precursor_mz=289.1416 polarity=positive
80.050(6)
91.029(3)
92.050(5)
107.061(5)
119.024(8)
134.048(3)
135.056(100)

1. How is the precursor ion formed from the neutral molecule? [M+H]+
2. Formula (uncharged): C13H16N6O2
3. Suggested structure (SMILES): c1(NC(=O)N2CC(O)C(n3ccnn3)C2)ccc(C)nc1
4. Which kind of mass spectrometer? Bruker timsTOF Pro 2
5. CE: 60 eV
